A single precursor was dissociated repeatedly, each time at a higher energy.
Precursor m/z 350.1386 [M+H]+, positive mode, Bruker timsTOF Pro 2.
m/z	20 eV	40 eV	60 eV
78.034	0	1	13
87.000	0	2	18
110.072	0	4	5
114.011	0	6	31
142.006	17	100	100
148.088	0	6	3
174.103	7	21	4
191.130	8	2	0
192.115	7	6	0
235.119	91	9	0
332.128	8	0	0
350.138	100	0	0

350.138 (C16H21ClN5O2+) dominates at low energy and 142.006 (C6H5ClNO+) at high energy.
1. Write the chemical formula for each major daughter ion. 235.119 C11H15N4O2+, 174.103 C10H12N3+, 142.006 C6H5ClNO+, 114.011 C5H5ClN+, 78.034 C5H4N+
2. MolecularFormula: C16H20ClN5O2
3. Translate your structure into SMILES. c1c(Cl)cn(C)c1C(=O)NCC1CCC(c2nc(C3CC3)n[nH]2)O1
